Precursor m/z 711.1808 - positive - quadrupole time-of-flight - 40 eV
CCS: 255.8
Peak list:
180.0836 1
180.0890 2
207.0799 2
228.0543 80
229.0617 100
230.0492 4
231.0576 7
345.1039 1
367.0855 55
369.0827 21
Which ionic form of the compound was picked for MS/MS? [2M+Na]+
Neutral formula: C15H21ClN2O3S
Precursor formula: C30H42Cl2N4NaO6S2+
Which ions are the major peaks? 229.0617 C7H14N2NaO3S+
Identify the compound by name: 2-{2-[1-(2-chlorophenyl)ethanesulfinyl]acetamido}-N,N-dimethylpropanamide
Top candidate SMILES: CC(NC(=O)CS(=O)C(C)c1ccccc1Cl)C(=O)N(C)C
